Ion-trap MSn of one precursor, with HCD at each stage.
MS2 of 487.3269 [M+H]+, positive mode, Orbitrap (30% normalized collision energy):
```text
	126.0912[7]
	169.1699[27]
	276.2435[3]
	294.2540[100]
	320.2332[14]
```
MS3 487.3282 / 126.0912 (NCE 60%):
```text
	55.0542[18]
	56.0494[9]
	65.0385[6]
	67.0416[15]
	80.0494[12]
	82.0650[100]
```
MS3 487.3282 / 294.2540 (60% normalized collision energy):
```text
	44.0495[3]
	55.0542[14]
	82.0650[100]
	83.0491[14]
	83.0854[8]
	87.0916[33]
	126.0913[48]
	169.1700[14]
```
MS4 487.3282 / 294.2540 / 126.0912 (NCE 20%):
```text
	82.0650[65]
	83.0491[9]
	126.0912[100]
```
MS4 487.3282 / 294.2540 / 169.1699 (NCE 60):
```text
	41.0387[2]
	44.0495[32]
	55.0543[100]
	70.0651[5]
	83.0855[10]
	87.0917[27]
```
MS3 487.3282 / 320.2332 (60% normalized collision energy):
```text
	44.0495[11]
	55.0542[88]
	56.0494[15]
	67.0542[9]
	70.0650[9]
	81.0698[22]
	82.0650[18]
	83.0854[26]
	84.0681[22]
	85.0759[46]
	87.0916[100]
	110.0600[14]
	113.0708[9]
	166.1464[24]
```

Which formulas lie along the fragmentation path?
C27H43N4O4+, minus C20H31N3O3 gives C7H12NO+
C27H43N4O4+, minus C10H11NO3 gives C17H32N3O+, minus C10H20N2 gives C7H12NO+
C27H43N4O4+, minus C10H11NO3 gives C17H32N3O+, minus C7H11NO gives C10H21N2+
C27H43N4O4+, minus C9H13NO2 gives C18H30N3O2+
Q: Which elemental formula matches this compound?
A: C27H42N4O4
Q: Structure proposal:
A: CCOC(=O)c1c(C)[nH]c(C(=O)N2CCC(CC(=O)N3CCN(C4CCCCC4)CC3)CC2)c1C
